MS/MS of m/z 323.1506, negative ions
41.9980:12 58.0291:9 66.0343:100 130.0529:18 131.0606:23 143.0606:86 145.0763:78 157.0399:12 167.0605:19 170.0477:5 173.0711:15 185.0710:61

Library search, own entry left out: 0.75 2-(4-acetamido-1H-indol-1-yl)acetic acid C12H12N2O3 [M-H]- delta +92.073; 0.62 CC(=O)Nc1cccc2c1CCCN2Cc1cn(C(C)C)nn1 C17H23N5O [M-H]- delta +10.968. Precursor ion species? [M-H]-. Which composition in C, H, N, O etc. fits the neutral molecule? C18H20N4O2. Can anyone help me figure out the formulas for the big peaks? 185.0710 C11H9N2O-, 173.0711 C10H9N2O-, 167.0605 C11H7N2-, 145.0763 C9H9N2-, 143.0606 C9H7N2-, 131.0606 C8H7N2-, 130.0529 C8H6N2-, 66.0343 C4H4N-. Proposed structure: CC(=O)Nc1cccc2c1ccn2CC(=O)NCCn1cccc1. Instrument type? Orbitrap ID-X. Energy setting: NCE 60.
